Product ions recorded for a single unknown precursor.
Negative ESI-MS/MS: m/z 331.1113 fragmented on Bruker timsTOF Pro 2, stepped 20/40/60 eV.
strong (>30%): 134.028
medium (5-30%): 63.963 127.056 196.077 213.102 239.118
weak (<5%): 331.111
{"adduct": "[M-H]-", "formula": "C17H20N2O3S", "smiles": "CC(NC(=O)N1CCS(=O)(=O)CC1)c1cccc2ccccc12"}
